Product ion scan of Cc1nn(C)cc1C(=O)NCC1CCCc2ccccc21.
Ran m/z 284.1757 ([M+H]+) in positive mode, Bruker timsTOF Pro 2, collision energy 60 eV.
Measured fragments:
strong (>30%): 91.0548 [C7H7+] 105.0705 [C8H9+] 115.0552 [C9H7+] 117.0707 [C9H9+] 123.0562 [C6H7N2O+] 128.0629 [C10H8+] 129.0705 [C10H9+] 130.0784 [C10H10+]
medium (5-30%): 77.0390 [C6H5+] 103.0550 [C8H7+] 127.0546 [C10H7+] 145.1021 [C11H13+]
